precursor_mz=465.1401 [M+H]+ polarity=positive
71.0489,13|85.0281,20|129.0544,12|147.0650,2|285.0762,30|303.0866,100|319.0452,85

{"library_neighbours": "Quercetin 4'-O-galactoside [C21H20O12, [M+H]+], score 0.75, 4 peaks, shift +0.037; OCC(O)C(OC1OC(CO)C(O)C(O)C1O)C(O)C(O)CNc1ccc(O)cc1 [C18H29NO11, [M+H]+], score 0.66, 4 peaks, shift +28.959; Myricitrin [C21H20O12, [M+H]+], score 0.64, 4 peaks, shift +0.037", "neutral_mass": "464.1319", "formula": "C22H24O11", "fragments": "303.0866 C16H15O6+; 285.0762 C16H13O5+; 129.0544 C6H9O3+; 85.0281 C4H5O2+; 71.0489 C4H7O+", "neutral_losses": "C6H10O5 (an anhydrohexose) to 303.0866; C6H12O6 (a hexose) to 285.0762", "class": "Carbohydrates and carbohydrate conjugates", "smiles": "COc1cc(O)c2c(=O)cc(C3(O)C=CC(OC4OC(CO)C(O)C(O)C4O)C=C3)oc2c1", "instrument": "Orbitrap ID-X", "collision_energy": "NCE 20%"}
